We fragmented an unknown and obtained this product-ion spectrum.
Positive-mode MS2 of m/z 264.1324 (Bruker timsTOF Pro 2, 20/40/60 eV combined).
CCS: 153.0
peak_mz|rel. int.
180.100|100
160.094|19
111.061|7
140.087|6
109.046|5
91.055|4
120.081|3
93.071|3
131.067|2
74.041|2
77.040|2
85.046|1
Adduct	[M+H]+
Neutral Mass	263.1245
Precursor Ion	C11H17F3N3O+
Fragments	180.100 C8H13F3N+; 160.094 C8H12F2N+; 140.087 C8H11FN+; 111.061 C7H8F+
Formula	C11H16F3N3O
Rdbe	4
Groups	tertiary amine, pyrrolidine, trifluoromethyl
Smiles	Cc1noc(CN2CCC(C(F)(F)F)C2(C)C)n1
